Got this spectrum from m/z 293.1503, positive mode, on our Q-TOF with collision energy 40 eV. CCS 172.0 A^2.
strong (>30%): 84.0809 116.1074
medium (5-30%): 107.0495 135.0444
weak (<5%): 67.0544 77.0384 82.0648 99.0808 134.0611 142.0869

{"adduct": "[M+H]+", "formula": "C15H20N2O4", "fragments": "135.0444 C8H7O2+; 116.1074 C6H14NO+; 107.0495 C7H7O+; 84.0809 C5H10N+; 82.0648 C5H8N+", "groups": "carboxylic acid, methoxy, urea, benzene ring, pyrrolidine", "smiles": "COCC1CCN(C(=O)NCc2ccc(C(=O)O)cc2)C1", "name": "4-({[3-(methoxymethyl)pyrrolidine-1-carbonyl]amino}methyl)benzoic acid"}
